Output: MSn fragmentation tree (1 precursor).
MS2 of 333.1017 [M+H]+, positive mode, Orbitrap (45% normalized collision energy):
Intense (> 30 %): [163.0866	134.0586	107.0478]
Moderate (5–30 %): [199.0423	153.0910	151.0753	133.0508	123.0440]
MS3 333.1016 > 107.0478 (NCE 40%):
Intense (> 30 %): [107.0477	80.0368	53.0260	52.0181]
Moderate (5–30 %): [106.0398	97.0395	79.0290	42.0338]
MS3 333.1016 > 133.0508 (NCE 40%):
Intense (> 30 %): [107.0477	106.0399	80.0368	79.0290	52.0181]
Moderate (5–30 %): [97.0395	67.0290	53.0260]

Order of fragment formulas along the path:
C15H17N4O3S+ -(C9H12O3S)-> C6H5N4+
{"formula": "C15H16N4O3S", "smiles": "c1(S(=O)(=O)Nc2cnc3ccnn3c2)ccc(OCC)c(C)c1"}
